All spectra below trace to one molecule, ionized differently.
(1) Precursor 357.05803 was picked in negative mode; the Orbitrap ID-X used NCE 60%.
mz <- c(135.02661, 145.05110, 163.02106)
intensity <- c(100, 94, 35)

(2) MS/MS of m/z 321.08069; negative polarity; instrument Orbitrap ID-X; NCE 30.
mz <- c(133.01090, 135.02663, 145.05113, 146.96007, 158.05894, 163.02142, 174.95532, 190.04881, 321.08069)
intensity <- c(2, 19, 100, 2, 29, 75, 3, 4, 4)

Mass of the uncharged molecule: 322.0886 from 357.05803 as [M+Cl]-; 322.0880 from 321.08069 as [M-H]-.
Question: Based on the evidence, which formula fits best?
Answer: C17H14N4OS
Question: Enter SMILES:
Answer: c1(NCC(c2ccsc2)c2ccco2)ncnc2ncccc12
